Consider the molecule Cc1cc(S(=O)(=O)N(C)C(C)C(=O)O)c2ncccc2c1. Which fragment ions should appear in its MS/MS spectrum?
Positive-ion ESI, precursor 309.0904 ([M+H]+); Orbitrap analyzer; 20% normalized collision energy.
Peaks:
Low abundance, below 5%: 102.0547; 142.0652; 190.0319 | Less abundant, 5-30%: 58.0650; 206.0268; 224.0374 | Abundant, above 30% of base peak: 208.0425; 263.0844; 309.0899
